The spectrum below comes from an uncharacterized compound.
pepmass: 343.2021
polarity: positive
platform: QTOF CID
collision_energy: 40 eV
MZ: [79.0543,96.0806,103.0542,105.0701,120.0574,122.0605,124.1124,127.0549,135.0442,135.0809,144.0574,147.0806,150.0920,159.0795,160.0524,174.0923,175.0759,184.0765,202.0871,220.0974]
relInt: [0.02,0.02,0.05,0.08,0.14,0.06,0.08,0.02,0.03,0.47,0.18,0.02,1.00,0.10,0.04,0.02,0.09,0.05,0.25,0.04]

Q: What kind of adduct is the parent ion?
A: [M+H]+
Q: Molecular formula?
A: C20H26N2O3
Q: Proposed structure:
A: CCn1c(C)cc(C(=O)N2CC(O)CC2c2cccc(OC)c2)c1C
Q: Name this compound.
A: 1-(1-ethyl-2,5-dimethyl-1H-pyrrole-3-carbonyl)-5-(3-methoxyphenyl)pyrrolidin-3-ol
